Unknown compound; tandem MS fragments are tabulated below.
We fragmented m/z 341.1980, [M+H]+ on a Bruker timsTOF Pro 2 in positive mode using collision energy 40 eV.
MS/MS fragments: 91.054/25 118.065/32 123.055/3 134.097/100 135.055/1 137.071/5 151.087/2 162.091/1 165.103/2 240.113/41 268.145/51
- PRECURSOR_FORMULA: C19H25N4O2+
- Propose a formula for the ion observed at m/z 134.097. C9H12N+
- Lost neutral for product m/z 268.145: C3H7NO
- Anything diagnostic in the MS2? 91.054 = benzyl/tropylium
- Formula: C19H24N4O2
- Propose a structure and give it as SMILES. CCOc1ncnc2c1CN(C(C(=O)N(C)C)c1ccccc1)CC2
- Name: 2-{4-ethoxy-5H,6H,7H,8H-pyrido[4,3-d]pyrimidin-6-yl}-N,N-dimethyl-2-phenylacetamide
